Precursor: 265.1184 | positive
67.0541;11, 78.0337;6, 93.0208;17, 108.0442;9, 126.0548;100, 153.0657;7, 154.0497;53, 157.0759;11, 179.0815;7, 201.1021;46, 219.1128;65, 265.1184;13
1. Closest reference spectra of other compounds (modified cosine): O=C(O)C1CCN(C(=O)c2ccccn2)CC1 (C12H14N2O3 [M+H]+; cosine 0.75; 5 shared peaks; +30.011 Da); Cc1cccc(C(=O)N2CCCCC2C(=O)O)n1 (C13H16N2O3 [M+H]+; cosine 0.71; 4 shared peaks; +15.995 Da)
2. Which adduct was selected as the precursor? [M+H]+
3. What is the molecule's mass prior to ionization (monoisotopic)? 264.1110
4. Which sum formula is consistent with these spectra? C13H16N2O4
5. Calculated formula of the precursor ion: C13H17N2O4+
6. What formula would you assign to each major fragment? 219.1128 C12H15N2O2+, 154.0497 C7H8NO3+, 126.0548 C6H8NO2+
7. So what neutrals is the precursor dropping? CH2O2 (formic acid (or H2O + CO)) to 219.1128
8. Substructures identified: carboxylic acid, amide, methoxy, pyridine
9. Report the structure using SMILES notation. C1CC1CC(NC(=O)c1cc(OC)ccn1)C(=O)O
10. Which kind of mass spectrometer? Orbitrap ID-X, MSn scans merged into one pseudo-MS2
11. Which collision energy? merged NCE 20/30/40/60
